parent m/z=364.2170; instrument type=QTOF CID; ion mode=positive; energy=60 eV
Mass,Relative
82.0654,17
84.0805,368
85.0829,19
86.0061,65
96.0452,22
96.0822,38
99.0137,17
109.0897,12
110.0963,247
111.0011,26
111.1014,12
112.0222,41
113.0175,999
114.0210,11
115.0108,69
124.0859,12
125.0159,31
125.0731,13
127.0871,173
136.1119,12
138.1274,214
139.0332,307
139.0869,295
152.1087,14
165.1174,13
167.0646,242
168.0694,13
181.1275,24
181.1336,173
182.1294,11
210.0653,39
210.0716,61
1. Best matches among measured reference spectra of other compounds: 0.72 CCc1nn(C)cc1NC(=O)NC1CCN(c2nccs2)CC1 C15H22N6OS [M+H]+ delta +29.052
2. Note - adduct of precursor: [M+H]+
3. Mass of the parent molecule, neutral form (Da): 363.2093
4. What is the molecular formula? C18H29N5OS
5. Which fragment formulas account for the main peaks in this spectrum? 181.1336 C10H17N2O+, 167.0646 C8H11N2S+, 139.0869 C7H11N2O+, 139.0332 C6H7N2S+, 138.1274 C9H16N+, 113.0175 C4H5N2S+, 110.0963 C7H12N+, 84.0805 C5H10N+
6. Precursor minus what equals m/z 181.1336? C8H13N3S
7. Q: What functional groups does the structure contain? tertiary amine; urea; piperidine; thiazole
8. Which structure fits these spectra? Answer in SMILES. O=C(NC1CCN(c2nccs2)CC1)NC1CCN(C2CCC2)CC1
